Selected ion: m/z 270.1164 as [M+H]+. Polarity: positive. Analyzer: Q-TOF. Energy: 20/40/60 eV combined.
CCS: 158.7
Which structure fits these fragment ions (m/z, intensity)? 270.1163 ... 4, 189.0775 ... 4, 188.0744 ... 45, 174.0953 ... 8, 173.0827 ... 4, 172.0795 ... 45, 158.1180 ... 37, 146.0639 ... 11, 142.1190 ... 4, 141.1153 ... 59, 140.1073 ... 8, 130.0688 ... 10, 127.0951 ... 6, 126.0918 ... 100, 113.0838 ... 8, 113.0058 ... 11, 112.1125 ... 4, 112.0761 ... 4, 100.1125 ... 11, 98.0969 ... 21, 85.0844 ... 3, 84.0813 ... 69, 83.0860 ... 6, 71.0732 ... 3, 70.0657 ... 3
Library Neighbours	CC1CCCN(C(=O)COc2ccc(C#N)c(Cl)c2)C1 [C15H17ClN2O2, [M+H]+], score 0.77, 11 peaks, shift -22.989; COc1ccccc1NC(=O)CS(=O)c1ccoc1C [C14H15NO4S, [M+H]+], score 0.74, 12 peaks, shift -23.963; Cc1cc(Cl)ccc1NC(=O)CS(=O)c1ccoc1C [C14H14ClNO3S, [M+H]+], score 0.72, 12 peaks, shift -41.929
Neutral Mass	269.1086
Candidate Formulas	C13H19NO3S (+2.1 ppm), C14H12FN5 (+5.4 ppm), C11H16FN5S (-7.1 ppm); 15 CHNOPSFCl formulas within 10 ppm
Formula	C13H19NO3S
Diagnostic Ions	84.0813 = tetrahydropyridinium (piperidine type)
Smiles	Cc1occc1S(=O)CC(=O)N1CCC(C)CC1
